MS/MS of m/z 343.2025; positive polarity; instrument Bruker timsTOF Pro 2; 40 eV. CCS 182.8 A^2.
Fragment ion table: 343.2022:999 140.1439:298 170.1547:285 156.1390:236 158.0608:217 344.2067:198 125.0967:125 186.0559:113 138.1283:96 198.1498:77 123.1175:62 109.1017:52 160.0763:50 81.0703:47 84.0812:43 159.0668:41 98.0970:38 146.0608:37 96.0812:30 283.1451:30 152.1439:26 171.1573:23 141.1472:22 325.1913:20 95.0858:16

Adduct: [M+H]+
Formula: C20H26N2O3
Rdbe: 9
Groups: amide; alcohol; benzene ring; pyridine; piperidine
Smiles: CC(C)C1(CO)CCCN(C(=O)Cn2ccc(=O)c3ccccc32)C1
